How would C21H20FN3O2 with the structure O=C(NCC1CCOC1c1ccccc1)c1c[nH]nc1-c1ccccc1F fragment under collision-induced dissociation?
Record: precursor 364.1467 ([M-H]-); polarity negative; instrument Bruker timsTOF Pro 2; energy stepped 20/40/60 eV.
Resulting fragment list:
S (30-100%): m/z 161.052, 364.146
M (5-30%): m/z 141.046, 183.044, 184.052, 344.139
W (0-5%): m/z 133.047, 196.052
CCS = 201.7
